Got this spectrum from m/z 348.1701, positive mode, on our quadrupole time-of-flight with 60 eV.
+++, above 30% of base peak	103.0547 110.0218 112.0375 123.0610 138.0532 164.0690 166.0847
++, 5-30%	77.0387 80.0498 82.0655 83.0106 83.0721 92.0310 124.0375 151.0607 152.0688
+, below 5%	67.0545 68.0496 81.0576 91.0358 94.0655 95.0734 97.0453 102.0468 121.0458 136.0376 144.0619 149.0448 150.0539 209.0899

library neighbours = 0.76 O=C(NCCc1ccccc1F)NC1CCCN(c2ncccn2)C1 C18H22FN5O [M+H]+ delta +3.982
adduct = [M+H]+
neutral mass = 347.1621
formula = C16H21F4N3O
precursor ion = C16H22F4N3O+
fragments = 166.0847 C7H11F3N+; 164.0690 C7H9F3N+; 138.0532 C5H7F3N+; 123.0610 C8H8F+; 112.0375 C3H5F3N+; 110.0218 C3H3F3N+; 103.0547 C8H7+; 77.0387 C6H5+
smiles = CC(NC(=O)NCC1CCN(CC(F)(F)F)C1)c1cccc(F)c1
name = 1-[1-(3-fluorophenyl)ethyl]-3-{[1-(2,2,2-trifluoroethyl)pyrrolidin-3-yl]methyl}urea
